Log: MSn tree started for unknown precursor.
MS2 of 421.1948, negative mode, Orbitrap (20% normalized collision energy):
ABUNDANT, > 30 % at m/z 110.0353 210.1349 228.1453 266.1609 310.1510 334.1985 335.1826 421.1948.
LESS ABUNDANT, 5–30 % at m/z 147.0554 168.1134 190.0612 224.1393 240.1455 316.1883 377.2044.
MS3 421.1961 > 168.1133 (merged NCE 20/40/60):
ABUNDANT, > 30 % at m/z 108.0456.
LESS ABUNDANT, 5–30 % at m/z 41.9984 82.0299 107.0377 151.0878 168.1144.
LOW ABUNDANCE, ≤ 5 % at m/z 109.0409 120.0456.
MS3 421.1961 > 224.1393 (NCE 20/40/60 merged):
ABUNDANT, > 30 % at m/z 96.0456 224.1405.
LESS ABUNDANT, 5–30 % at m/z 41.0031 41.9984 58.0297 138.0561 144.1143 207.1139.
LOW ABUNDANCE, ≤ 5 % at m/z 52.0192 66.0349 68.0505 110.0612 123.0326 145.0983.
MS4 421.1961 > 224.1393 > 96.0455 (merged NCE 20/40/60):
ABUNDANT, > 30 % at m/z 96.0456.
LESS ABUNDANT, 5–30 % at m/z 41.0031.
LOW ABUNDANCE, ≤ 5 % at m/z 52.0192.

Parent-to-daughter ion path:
C17H25N8O5- -(C9H11N5O4)-> C8H14N3O-
C17H25N8O5- -(C6H7N5O3)-> C11H18N3O2- -(C6H12N2O)-> C5H6NO-
Adduct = [M-H]-
Formula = C17H26N8O5
Class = Organic acids and derivatives > Carboxylic acids and derivatives
Smiles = CN(CCC(N)CC(=O)NC1C=CC(n2ccc(N)nc2=O)OC1C(=O)O)C(=N)N
Name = Blasticidin S
Main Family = Streptomycetaceae
